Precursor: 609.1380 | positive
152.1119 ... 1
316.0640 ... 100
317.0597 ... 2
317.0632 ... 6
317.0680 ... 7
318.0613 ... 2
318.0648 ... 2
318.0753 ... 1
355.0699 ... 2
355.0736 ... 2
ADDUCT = [2M+Na]+
FORMULA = C12H12FN5OS
INSTRUMENT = Bruker timsTOF Pro 2
COLLISION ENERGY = 20 eV
CCS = 226.0
